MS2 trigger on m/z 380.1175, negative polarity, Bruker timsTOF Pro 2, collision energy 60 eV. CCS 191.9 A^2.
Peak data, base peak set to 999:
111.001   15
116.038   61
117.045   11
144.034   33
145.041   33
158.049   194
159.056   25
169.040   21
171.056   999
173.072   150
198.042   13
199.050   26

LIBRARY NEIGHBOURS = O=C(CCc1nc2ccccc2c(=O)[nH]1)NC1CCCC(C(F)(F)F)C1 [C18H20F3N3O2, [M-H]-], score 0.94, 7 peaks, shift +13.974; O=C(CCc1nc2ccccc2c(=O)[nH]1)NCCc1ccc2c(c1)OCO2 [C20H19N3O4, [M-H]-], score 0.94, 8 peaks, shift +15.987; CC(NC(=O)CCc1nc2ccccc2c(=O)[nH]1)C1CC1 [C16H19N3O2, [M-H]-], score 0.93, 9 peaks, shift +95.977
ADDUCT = [M-H]-
FORMULA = C21H20ClN3O2
FRAGMENTS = 173.072 C10H9N2O-, 171.056 C10H7N2O-, 145.041 C8H5N2O-, 116.038 C7H4N2-
SMILES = O=C(CCc1nc2ccccc2c(=O)[nH]1)NC(c1ccc(Cl)cc1)C1CC1
